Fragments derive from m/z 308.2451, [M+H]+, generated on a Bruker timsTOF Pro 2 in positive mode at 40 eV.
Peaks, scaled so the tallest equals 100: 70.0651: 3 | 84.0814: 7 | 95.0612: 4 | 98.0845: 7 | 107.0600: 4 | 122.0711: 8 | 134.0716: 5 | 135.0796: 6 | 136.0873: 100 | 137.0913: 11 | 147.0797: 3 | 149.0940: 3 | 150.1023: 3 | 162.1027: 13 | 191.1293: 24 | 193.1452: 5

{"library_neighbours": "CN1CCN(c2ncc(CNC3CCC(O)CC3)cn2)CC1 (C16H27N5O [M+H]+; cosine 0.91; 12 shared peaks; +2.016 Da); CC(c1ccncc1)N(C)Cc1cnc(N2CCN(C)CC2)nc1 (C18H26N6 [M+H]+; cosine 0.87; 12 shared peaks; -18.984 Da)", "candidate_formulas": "C13H30FN5O2 (-1.7 ppm), C16H29N5O (+2.0 ppm), C14H34N3O2P (-3.4 ppm), C15H34ClN3O (-4.0 ppm), C13H33N5OS (-9.0 ppm); 6 CHNOPSFCl formulas within 10 ppm", "formula": "C16H29N5O", "smiles": "COCC(NCc1cnc(N2CCN(C)CC2)nc1)C(C)C"}
